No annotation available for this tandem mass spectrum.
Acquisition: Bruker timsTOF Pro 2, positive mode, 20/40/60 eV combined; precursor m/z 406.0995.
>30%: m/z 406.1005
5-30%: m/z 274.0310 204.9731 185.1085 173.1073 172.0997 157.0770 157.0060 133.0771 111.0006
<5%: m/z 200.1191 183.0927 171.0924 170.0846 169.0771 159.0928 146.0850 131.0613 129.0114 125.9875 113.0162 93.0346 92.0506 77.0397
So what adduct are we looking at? [M+H]+. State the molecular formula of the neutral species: C19H20ClN3O3S. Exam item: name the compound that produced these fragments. 2-[1-(4-chloro-2-methoxybenzenesulfonyl)pyrrolidin-2-yl]-1-methyl-1H-1,3-benzodiazole. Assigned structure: COc1cc(Cl)ccc1S(=O)(=O)N1CCCC1c1nc2ccccc2n1C.
